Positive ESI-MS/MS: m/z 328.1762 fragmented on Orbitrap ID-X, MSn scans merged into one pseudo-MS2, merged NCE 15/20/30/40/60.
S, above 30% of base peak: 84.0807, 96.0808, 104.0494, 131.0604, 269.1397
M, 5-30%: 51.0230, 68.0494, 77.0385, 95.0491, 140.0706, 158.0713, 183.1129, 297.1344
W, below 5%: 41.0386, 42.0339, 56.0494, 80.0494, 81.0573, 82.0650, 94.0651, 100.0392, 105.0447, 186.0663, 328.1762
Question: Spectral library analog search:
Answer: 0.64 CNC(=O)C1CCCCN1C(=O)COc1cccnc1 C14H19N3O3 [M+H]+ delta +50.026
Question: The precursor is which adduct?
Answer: [M+H]+
Question: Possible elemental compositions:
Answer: C14H25ClF3N3 (0.0 ppm), C13H26FNO7 (-1.2 ppm), C17H21N5O2 (-1.8 ppm), C16H25NO6 (+2.2 ppm); 15 CHNOPSFCl formulas within 5 ppm
Question: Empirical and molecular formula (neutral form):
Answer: C17H21N5O2
Question: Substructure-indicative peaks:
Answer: 84.0807 = tetrahydropyridinium (piperidine type); 77.0385 = phenyl
Question: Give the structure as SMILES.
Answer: N(C)C(=O)C1CCCCN1C(=O)Cn1cnc(-c2ccccc2)n1
